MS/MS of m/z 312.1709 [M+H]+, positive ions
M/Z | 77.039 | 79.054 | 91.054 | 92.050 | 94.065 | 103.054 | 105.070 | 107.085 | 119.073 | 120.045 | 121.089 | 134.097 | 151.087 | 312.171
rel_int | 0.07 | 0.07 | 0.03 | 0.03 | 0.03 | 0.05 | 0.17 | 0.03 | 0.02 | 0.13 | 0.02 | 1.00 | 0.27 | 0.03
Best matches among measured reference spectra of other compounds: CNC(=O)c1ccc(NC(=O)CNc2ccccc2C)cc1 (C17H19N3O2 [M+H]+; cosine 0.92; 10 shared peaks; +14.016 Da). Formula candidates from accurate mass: C18H21N3O2 (+0.8 ppm), C8H19F2N9O2 (+2.1 ppm), C10H25N5O4S (+2.9 ppm), C12H26ClN3O4 (+7.8 ppm), C13H27FNO4P (-8.2 ppm); 25 CHNOPSFCl formulas within 10 ppm. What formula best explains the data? C18H21N3O2. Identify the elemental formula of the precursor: C18H22N3O2+. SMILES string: c1ccc(NCC(=O)Nc2ccc(C(=O)NC)cc2)c(C)c1C. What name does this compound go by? 4-{2-[(2,3-dimethylphenyl)amino]acetamido}-N-methylbenzamide. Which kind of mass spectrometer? Bruker timsTOF Pro 2. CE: stepped 20/40/60 eV. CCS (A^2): 184.2.
